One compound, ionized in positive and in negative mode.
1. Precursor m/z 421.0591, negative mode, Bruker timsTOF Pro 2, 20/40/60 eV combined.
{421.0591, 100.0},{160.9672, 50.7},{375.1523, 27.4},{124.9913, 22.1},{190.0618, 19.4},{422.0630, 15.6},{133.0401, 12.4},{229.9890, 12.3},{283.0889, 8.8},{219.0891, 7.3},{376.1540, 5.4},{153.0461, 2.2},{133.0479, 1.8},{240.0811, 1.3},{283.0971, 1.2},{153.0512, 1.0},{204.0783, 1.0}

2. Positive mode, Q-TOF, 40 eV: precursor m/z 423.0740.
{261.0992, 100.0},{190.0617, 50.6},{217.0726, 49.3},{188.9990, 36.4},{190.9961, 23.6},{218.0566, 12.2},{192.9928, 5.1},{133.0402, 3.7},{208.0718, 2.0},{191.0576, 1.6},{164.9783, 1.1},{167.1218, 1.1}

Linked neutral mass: 422.0664 from 421.0591 as [M-H]-; 422.0667 from 423.0740 as [M+H]+
FORMULA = C17H16Cl2N6O3
FRAGMENTS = from the [M-H]- precursor, 229.9890 C8H6Cl2N3O-; 219.0891 C10H11N4O2-; 190.0618 C9H8N3O2-; 160.9672 C5H3Cl2N2-; 124.9913 C5H2ClN2-
SMILES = n1cc(Cl)cc(Cl)c1NCCNC(=O)c1ccc2c(=O)n(C)c(=O)n(C)c2n1
